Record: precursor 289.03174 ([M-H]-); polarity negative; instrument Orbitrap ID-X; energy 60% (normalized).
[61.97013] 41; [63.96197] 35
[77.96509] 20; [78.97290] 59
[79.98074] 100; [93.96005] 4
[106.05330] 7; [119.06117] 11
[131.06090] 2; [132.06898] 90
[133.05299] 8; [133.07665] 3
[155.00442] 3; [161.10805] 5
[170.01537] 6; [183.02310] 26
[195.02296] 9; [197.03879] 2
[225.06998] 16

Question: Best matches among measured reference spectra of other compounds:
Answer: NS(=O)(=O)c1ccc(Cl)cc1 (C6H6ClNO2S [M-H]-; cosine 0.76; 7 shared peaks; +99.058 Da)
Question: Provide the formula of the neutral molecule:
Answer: C10H14N2O4S2
Question: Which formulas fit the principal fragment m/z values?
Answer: 225.06998 C10H13N2O2S-, 195.02296 C8H7N2O2S-, 183.02310 C7H7N2O2S-, 79.98074 H2NO2S-, 78.97290 HNO2S-, 77.96509 NO2S-, 63.96197 O2S-, 61.97013 NOS-
Question: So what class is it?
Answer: Sulfanilides
Question: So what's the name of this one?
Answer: sultiame
Question: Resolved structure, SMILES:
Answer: NS(=O)(=O)c1ccc(N2CCCCS2(=O)=O)cc1
